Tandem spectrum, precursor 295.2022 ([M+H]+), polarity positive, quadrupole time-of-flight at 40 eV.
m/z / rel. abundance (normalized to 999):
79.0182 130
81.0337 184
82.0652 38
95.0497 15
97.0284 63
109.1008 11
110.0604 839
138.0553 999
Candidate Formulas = C13H27FN2O4 (-1.9 ppm), C16H26N2O3 (+2.0 ppm), C9H23FN8O2 (+7.2 ppm), C16H26F4 (-7.3 ppm); 13 CHNOPSFCl formulas within 10 ppm
Formula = C16H26N2O3
Smiles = CNC(=O)c1ccc(CN(C)CC2(O)CCC(C)CC2)o1
